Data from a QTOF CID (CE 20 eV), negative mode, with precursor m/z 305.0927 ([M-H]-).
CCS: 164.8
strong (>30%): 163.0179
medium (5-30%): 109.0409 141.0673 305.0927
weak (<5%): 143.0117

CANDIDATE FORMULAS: C13H14F4N2O2 (+2.7 ppm), C11H20ClN4O2P (-4.1 ppm), C11H19FN4OS2 (+5.0 ppm), C12H19ClN2O5 (+5.6 ppm), C14H18N4S2 (+8.8 ppm); 52 CHNOPSFCl formulas within 10 ppm
FORMULA: C13H14F4N2O2
FRAGMENTS: 163.0179 C7H3F4-, 141.0673 C6H9N2O2-, 109.0409 C5H5N2O-
GROUPS: amide; methoxy; secondary amine; benzene ring; pyrrolidine; trifluoromethyl; aryl fluoride
SMILES: COC1CNCC1NC(=O)c1cccc(C(F)(F)F)c1F
